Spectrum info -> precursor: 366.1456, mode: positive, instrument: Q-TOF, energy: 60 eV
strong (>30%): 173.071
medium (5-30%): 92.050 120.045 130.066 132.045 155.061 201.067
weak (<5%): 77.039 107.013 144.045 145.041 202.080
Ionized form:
[M+H]+
What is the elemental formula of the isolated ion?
C20H20N3O4+
Motif-indicating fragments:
77.039 = phenyl
From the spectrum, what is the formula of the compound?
C20H19N3O4
Ring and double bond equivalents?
13
What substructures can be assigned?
amide; benzene ring; pyrimidine
Which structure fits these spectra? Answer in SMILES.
c12ccc(NC(=O)CCc3nc4ccccc4c(=O)[nH]3)cc1OCCCO2
